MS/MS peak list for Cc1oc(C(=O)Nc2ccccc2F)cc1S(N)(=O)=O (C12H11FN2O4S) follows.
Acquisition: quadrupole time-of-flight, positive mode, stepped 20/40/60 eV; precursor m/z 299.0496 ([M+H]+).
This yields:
DOMINANT (over 30%)	188.002 [C6H6NO4S+]	299.050 [C12H12FN2O4S+]
INTERMEDIATE (5 to 30%)	79.018	110.041 [C6H5FN+]	123.009	144.996	170.976 [C6H3O4S+]
MINOR (up to 5%)	68.997	83.030	90.034 [C6H4N+]	138.037	189.999	218.062 [C12H9FNO2+]
Ion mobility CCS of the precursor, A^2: 167.3
